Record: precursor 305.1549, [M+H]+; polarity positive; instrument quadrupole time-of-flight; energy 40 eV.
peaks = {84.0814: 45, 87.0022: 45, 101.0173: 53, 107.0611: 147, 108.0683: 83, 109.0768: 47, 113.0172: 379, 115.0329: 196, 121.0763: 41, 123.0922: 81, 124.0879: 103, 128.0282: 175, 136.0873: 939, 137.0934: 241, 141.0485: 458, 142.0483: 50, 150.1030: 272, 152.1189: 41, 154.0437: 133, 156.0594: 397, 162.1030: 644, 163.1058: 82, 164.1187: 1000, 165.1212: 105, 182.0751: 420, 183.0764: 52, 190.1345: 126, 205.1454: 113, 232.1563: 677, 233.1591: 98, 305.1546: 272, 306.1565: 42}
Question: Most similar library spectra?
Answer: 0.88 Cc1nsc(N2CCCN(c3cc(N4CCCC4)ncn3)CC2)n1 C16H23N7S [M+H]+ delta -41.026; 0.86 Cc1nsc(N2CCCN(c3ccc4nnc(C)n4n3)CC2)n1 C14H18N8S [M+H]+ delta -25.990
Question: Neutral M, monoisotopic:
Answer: 304.1470
Question: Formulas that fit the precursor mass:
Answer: C15H26Cl2N2 (+1.0 ppm), C14H20N6S (+2.0 ppm), C12H22FN4O2P (+3.9 ppm), C12H23F3O5 (-7.0 ppm); 27 CHNOPSFCl formulas within 10 ppm
Question: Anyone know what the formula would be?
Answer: C14H20N6S
Question: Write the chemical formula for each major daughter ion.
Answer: 182.0751 C8H12N3S+; 164.1187 C9H14N3+; 162.1030 C9H12N3+; 141.0485 C6H9N2S+; 136.0873 C7H10N3+
Question: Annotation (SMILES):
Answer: Cc1cc(N2CCCN(c3nc(C)ns3)CC2)nc(C)n1
Question: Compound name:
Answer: 1-(2,6-dimethylpyrimidin-4-yl)-4-(3-methyl-1,2,4-thiadiazol-5-yl)-1,4-diazepane
